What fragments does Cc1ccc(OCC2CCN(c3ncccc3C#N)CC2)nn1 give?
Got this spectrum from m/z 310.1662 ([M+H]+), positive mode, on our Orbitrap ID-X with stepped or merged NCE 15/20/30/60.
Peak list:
#Mass;Abund
41.038;0.03
69.069;0.13
130.039;0.02
132.055;0.11
146.071;0.05
168.068;0.03
183.091;0.07
200.118;1.00
